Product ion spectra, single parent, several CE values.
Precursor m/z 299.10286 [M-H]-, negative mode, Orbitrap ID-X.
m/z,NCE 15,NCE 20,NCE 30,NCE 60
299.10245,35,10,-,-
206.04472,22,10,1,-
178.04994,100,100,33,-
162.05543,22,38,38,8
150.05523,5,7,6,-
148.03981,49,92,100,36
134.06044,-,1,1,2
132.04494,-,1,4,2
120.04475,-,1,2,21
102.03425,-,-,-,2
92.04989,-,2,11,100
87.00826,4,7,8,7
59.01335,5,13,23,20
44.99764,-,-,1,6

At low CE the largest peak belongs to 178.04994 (C9H8NO3-); by high CE, 92.04989 (C6H6N-) is largest.
- Base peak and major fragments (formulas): 206.04472 C10H8NO4-; 178.04994 C9H8NO3-; 162.05543 C9H8NO2-; 148.03981 C8H6NO2-; 120.04475 C7H6NO-; 92.04989 C6H6N-; 59.01335 C2H3O2-
- Assigned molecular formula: C16H16N2O4
- Which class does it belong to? Benzenoids / Benzene and substituted derivatives
- Proposed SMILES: O=C(Nc1ccccc1)C(O)C(O)C(=O)Nc1ccccc1
